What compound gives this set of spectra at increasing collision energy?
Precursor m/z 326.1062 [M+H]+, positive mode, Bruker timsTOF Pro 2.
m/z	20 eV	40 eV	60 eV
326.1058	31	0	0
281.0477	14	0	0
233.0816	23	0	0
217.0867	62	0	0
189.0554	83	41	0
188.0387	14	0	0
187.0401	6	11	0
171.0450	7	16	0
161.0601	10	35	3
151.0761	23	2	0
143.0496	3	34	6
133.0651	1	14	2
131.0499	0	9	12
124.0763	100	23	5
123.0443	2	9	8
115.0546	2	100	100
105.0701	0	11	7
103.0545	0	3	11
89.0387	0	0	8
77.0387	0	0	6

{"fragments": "281.0477 C13H13O5S+, 217.0867 C13H13O3+, 189.0554 C11H9O3+, 188.0387 C7H10NO3S+, 187.0401 C11H7O3+, 171.0450 C11H7O2+, 161.0601 C10H9O2+, 151.0761 C9H11O2+", "formula": "C15H19NO5S", "smiles": "CCOc1ccccc1OCc1ccc(S(=O)(=O)N(C)C)o1", "name": "5-[(2-ethoxyphenoxy)methyl]-N,N-dimethylfuran-2-sulfonamide"}
